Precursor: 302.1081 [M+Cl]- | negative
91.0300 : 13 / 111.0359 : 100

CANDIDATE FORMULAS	C15H22ClNO (-1.1 ppm), C13H18FN3O2 (+1.5 ppm), C11H23FNO3P (-4.7 ppm), C16H17N3O (+5.8 ppm); 10 CHNOPSFCl formulas within 10 ppm
FORMULA	C13H18FN3O2
SMILES	COCCC1(CNC(=O)Nc2ccncc2F)CC1
INSTRUMENT	Bruker timsTOF Pro 2
COLLISION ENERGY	60 eV
CCS	240.4
